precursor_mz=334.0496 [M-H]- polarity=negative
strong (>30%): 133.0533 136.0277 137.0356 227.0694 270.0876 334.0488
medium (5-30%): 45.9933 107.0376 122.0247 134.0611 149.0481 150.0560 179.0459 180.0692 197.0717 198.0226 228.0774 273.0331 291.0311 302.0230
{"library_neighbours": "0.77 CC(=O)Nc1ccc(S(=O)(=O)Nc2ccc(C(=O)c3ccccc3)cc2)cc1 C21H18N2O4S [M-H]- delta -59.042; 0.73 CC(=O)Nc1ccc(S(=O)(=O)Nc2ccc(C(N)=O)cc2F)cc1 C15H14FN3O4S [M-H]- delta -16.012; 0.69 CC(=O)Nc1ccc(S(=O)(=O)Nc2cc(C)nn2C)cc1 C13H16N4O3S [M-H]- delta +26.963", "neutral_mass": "335.0576", "formula": "C14H13N3O5S", "fragments": "198.0226 C8H8NO3S-, 137.0356 C6H5N2O2-, 136.0277 C6H4N2O2-, 134.0611 C8H8NO-, 133.0533 C8H7NO-", "class": "Benzene and substituted derivatives / Sulfanilides", "name": "sulfanitran", "smiles": "CC(=O)Nc1ccc(S(=O)(=O)Nc2ccc([N+](=O)[O-])cc2)cc1", "instrument": "Orbitrap ID-X", "collision_energy": "NCE 45"}
